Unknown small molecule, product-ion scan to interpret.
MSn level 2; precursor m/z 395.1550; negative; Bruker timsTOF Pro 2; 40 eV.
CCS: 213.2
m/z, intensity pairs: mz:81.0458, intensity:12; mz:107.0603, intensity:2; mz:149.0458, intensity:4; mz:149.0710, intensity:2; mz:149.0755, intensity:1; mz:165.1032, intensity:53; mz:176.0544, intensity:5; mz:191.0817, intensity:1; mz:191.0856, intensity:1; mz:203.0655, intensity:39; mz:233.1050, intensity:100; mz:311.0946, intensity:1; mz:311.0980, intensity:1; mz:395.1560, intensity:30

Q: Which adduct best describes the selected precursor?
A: [M-H]-
Q: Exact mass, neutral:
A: 396.1620
Q: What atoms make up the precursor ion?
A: C21H23N4O2S-
Q: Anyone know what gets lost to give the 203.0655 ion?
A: C10H12N2O2
Q: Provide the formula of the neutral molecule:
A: C21H24N4O2S
Q: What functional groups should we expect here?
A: amide; benzene ring; pyrazole; thiazole
Q: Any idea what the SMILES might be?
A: Cc1ccc(-c2nc(NC(=O)c3cnn(C4CCOCC4)c3C)sc2C)cc1
